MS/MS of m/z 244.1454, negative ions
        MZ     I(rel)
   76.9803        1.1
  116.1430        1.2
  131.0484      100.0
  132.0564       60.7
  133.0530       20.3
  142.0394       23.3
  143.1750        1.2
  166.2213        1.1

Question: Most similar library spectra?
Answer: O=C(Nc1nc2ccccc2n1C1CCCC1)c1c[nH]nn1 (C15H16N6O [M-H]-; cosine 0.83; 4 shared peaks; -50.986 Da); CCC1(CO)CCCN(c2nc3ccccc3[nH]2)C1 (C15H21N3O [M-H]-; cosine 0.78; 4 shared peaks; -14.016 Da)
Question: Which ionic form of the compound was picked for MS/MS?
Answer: [M-H]-
Question: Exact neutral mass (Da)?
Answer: 245.1528
Question: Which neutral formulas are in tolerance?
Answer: C14H19N3O (-0.6 ppm), C9H19F4N3 (+4.8 ppm), C11H20FN3O2 (-5.2 ppm), C12H24NO2P (-7.3 ppm), C13H24ClNO (-8.0 ppm); 6 CHNOPSFCl formulas within 10 ppm
Question: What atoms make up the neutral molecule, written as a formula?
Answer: C14H19N3O
Question: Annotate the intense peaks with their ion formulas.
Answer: 132.0564 C7H6N3-
Question: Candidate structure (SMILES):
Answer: c12ccccc1nc(NCCC1CCOC1C)[nH]2
Question: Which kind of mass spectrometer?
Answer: Bruker timsTOF Pro 2
Question: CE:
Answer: 40 eV
Question: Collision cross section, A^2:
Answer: 172.7
